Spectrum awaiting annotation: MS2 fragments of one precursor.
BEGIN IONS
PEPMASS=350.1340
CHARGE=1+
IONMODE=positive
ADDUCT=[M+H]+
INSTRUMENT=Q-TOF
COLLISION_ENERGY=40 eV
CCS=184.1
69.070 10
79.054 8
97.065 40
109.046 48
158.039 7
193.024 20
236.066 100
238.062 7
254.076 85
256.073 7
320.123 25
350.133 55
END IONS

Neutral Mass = 349.1260
Precursor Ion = C17H21FN3O2S+
Fragments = 320.123 C16H19FN3OS+, 254.076 C11H13FN3OS+, 236.066 C11H11FN3S+, 193.024 C9H6FN2S+, 109.046 C7H6F+, 97.065 C6H9O+, 79.054 C6H7+, 69.070 C5H9+
Neutral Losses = CH2O (formaldehyde) to 320.123
Diagnostic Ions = 109.046 = fluorobenzyl
Formula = C17H20FN3O2S
Rdbe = 9
Groups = aniline nitrogen; benzene ring; morpholine; aryl fluoride
Smiles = Fc1ccc(Cc2nnc(N3CCOC4(CCOCC4)C3)s2)cc1
